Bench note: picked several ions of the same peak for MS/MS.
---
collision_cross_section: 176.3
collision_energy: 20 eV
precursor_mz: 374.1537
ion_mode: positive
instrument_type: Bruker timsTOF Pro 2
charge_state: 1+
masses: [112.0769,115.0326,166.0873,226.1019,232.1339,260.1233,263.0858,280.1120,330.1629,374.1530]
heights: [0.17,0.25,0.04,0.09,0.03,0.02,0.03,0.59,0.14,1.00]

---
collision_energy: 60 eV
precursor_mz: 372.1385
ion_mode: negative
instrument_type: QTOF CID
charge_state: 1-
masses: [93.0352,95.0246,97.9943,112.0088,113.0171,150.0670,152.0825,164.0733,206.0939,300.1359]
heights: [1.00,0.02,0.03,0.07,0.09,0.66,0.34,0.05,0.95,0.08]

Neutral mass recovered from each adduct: 373.1464 from 374.1537 as [M+H]+, 373.1458 from 372.1385 as [M-H]-.
Empirical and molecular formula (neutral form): C19H23N3O3S. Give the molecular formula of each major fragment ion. from the [M+H]+ precursor, 330.1629 C18H24N3OS+, 280.1120 C13H18N3O2S+, 226.1019 C10H16N3OS+, 115.0326 C4H7N2S+, 112.0769 C6H10NO+. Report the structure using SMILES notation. Cc1cnc(NC(=O)C2CCN(C(=O)CCOc3ccccc3)CC2)s1. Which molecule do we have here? N-(5-methyl-1,3-thiazol-2-yl)-1-(3-phenoxypropanoyl)piperidine-4-carboxamide.
